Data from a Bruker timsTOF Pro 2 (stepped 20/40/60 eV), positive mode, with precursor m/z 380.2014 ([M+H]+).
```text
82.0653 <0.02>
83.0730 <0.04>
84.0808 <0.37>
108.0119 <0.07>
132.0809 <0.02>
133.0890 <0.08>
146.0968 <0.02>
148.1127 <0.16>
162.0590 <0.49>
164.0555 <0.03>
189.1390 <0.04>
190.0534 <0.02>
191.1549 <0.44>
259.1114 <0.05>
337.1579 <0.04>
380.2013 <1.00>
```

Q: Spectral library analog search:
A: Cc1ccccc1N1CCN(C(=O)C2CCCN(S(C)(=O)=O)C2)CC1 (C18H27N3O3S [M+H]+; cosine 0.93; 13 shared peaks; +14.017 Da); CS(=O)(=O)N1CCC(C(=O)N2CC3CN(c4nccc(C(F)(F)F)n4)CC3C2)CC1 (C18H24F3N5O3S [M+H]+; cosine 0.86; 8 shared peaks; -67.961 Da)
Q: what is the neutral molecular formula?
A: C19H29N3O3S
Q: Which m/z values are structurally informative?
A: 84.0808 = tetrahydropyridinium (piperidine type)
Q: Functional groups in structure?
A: amide, aniline nitrogen, sulfonamide, benzene ring, piperidine, piperazine
Q: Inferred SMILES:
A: Cc1cccc(N2CCN(C(=O)C3CCCN(S(C)(=O)=O)C3)CC2)c1C
